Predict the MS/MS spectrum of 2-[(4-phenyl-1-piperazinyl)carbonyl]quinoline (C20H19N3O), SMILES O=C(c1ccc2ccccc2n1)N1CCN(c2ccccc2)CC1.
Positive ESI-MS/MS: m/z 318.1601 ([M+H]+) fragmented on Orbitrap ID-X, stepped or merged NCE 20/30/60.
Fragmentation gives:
DOMINANT [>30%]: 146.0600 [C9H8NO+] 199.0866 [C12H11N2O+] 318.1602 [C20H20N3O+] | INTERMEDIATE [5-30%]: 128.0495 [C9H6N+] 155.0604 [C10H7N2+] 195.0918 [C13H11N2+] 225.1024 [C14H13N2O+] 275.1184 [C18H15N2O+] 300.1500 [C20H18N3+] | MINOR [<5%]: 120.0807 [C8H10N+] 147.0916 [C9H11N2+] 155.1179 168.0809
